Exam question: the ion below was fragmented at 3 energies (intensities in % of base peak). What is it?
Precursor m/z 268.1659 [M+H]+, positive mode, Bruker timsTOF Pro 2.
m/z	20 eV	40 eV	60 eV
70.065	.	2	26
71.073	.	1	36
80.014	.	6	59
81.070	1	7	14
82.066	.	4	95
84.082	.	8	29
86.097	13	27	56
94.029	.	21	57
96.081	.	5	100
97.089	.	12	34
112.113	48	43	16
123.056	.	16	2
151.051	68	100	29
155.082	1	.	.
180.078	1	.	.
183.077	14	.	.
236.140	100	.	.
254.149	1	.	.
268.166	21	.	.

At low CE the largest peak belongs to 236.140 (C12H18N3O2+); by high CE, 96.081 (C6H10N+) is largest.
Q: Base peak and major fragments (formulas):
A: 236.140 C12H18N3O2+; 183.077 C8H11N2O3+; 151.051 C7H7N2O2+; 123.056 C6H7N2O+; 112.113 C7H14N+; 97.089 C6H11N+; 96.081 C6H10N+; 94.029 C5H4NO+
Q: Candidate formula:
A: C13H21N3O3
Q: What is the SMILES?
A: COC(=O)c1cnoc1CN1CCN(C)CC1(C)C
